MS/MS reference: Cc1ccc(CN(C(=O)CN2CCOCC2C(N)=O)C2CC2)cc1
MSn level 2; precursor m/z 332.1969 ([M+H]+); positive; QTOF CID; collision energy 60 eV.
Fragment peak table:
202.1228  2
105.0703  100
103.0548  11
98.0607  99
86.0606  91
79.0548  15
77.0393  16
CCS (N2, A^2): 180.3
